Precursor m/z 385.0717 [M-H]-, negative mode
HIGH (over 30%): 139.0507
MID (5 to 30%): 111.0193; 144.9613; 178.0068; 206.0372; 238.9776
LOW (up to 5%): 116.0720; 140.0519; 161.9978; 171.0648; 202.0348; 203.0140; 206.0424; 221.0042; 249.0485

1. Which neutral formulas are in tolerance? C17H20Cl2N2O4 (-2.7 ppm), C14H13F3N6O2S (+4.4 ppm), C17H15F4N2O2P (-4.5 ppm), C13H20F6O2S2 (-5.0 ppm), C21H13F3O4 (+6.2 ppm); 196 CHNOPSFCl formulas within 10 ppm
2. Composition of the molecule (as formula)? C17H20Cl2N2O4
3. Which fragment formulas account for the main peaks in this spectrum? 238.9776 C10H5Cl2N2O-; 206.0372 C11H9ClNO-; 178.0068 C9H5ClNO-; 144.9613 C6H3Cl2-; 139.0507 C6H7N2O2-
4. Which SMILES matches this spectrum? CCC(CNC(=O)C1CCCN1C(=O)c1cc(Cl)cc(Cl)c1)C(=O)O
5. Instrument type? Bruker timsTOF Pro 2
6. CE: 60 eV
7. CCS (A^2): 189.6
